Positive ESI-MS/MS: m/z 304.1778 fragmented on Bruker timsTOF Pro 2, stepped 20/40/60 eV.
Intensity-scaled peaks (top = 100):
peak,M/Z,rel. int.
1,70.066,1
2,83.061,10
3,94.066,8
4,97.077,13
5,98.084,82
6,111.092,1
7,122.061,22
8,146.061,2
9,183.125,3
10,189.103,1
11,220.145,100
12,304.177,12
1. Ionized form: [M+H]+
2. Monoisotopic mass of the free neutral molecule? 303.1695
3. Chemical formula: C15H21N5O2
4. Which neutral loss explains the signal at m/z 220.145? C3H4N2O
5. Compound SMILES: C1(c2nc(C)no2)CN(Cc2nc(C)ccc2O)CCN1C
